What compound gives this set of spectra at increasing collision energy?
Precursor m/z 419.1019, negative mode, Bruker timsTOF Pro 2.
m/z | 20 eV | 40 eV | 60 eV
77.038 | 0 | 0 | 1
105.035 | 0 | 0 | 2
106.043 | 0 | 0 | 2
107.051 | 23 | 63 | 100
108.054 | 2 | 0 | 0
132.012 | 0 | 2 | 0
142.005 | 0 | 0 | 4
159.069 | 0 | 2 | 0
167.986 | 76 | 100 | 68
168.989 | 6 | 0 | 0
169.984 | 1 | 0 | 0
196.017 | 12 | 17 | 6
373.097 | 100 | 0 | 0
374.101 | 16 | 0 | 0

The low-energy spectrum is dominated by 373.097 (C19H18ClN2O4-), the high-energy spectrum by 107.051 (C7H7O-).
adduct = [M+HCOO]-
fragments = 373.097 C19H18ClN2O4-, 196.017 C9H7ClNO2-, 167.986 C7H3ClNO2-, 107.051 C7H7O-
formula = C19H19ClN2O4
smiles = Cc1ccc(OCCNC(=O)CCn2c(=O)oc3cc(Cl)ccc32)cc1
